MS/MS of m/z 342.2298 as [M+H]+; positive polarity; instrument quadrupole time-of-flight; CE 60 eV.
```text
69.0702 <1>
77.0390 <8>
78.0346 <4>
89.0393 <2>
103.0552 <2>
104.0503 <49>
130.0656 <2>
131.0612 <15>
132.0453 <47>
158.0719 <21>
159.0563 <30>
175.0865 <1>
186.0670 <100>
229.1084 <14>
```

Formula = C19H27N5O
Fragments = 229.1084 C12H13N4O+; 186.0670 C10H8N3O+; 158.0719 C9H8N3+; 104.0503 C7H6N+; 77.0390 C6H5+
Diagnostic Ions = 77.0390 = phenyl
Smiles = Cc1cc(-n2cncn2)ccc1C(=O)N(CCN(C)C)C1CCCC1
